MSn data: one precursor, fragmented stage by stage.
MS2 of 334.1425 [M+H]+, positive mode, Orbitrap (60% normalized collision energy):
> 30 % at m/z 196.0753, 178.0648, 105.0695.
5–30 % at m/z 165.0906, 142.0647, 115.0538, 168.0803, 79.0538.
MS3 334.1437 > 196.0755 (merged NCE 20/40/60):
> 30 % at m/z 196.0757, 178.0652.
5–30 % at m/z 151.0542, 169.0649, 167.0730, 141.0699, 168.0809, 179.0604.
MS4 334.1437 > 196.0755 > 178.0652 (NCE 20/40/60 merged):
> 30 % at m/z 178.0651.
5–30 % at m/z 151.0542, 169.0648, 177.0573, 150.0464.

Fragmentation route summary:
C21H20NO3+ -(C8H10O2)-> C13H10NO+ -(H2O)-> C13H8N+
1. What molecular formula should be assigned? C21H19NO3
2. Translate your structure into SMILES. COc1ccc(C2CC(=O)Nc3ccc4ccccc4c32)c(OC)c1
